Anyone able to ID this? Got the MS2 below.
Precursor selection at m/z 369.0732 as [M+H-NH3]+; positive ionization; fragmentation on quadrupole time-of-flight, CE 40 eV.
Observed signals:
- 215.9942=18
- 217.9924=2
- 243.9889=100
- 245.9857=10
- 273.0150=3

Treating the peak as [M+H-NH3]+ leaves a neutral of 369.0732 + 16.0193 = 385.0925 Da.
Formula: C19H19N3O2S2, +1.6 ppm, RDBE 12 (one of 153 candidates at 10 ppm).
Taking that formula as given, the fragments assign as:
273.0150 C13H9N2OS2+, loss of C6H8O
243.9889 C12H6NOS2+, loss of C7H11NO
215.9942 C11H6NS2+, loss of C8H11NO2
Likely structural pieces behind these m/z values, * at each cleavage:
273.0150 *CN(*)C(=O)c1ccc(-c2nc3ccccc3s2)s1
243.9889 *C(=O)c1ccc(-c2nc3ccccc3s2)s1
215.9942 *c1ccc(-c2nc3ccccc3s2)s1
Solution: 2-{1-[5-(1,3-benzothiazol-2-yl)thiophen-2-yl]-N-cyclopentylformamido}acetamide (C19H19N3O2S2), SMILES NC(=O)CN(C(=O)c1ccc(-c2nc3ccccc3s2)s1)C1CCCC1.
